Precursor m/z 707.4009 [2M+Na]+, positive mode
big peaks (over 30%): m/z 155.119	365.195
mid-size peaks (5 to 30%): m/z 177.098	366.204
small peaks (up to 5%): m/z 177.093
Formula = C19H26N4O2
Precursor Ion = C38H52N8NaO4+
Smiles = CC(C)c1ccc(-c2noc(CN3CCC(CC(N)=O)CC3)n2)cc1
Instrument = Bruker timsTOF Pro 2
Collision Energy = stepped 20/40/60 eV
Ccs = 259.2
